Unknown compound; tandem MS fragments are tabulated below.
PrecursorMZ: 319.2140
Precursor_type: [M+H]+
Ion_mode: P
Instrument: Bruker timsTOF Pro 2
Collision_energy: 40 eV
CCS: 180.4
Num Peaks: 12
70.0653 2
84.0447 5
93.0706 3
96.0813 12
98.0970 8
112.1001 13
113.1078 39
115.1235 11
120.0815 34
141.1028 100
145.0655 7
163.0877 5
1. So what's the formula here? C17H26N4O2
2. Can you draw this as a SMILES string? Cc1cccc(C(CC(=O)N2CC(C)NC(C)C2)NC(N)=O)c1
3. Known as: [3-(3,5-dimethylpiperazin-1-yl)-1-(3-methylphenyl)-3-oxopropyl]urea
